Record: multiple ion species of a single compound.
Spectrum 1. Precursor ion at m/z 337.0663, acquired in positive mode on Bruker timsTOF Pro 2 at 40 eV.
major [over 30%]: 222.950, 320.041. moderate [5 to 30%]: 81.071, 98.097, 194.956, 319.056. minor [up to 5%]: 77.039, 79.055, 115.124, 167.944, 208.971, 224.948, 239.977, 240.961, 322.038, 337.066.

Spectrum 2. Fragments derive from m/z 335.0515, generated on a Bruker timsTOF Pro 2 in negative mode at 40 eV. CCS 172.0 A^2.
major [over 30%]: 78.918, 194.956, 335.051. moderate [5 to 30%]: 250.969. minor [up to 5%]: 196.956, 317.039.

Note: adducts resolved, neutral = 336.0590 from 337.0663 as [M+H]+, 336.0588 from 335.0515 as [M-H]-.
formula: C14H17BrN4O
fragments: from the [M-H]- precursor, 317.039 C14H14BrN4-; 250.969 C9H6BrN3O-; 194.956 C7H4BrN2-; 78.918 Br-
name: 1-[1-(6-bromo-1H-1,3-benzodiazole-4-carbonyl)piperidin-2-yl]methanamine
smiles: NCC1CCCCN1C(=O)c1cc(Br)cc2[nH]cnc12
